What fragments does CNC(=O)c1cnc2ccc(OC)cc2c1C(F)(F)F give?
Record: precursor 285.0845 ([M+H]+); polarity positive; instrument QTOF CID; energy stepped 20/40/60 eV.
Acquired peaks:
135.0483 [6] 166.0464 [5] 185.0453 [100][C9H6F3N+] 206.0590 [17] 213.0403 [7][C10H6F3NO+] 228.0636 [22][C11H9F3NO+] 256.0587 [9][C12H9F3NO2+] 285.0854 [94][C13H12F3N2O2+]
